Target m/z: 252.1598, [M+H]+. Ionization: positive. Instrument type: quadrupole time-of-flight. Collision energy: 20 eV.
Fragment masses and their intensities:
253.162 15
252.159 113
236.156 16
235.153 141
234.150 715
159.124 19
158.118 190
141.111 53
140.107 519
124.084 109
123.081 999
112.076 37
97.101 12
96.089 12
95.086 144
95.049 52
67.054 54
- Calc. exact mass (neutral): 251.1521
- Formula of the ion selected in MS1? C14H22NO3+
- Peak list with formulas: 234.150 C14H20NO2+; 158.118 C8H16NO2+; 140.107 C8H14NO+; 123.081 C8H11O+; 112.076 C6H10NO+; 95.086 C7H11+; 95.049 C6H7O+; 67.054 C5H7+
- Assignment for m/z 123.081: C8H11O+
- So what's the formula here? C14H21NO3
- Contained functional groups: carboxylic acid, amide
- Structure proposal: O=C(NC1CCCCCC1C(=O)O)C1CC=CC1
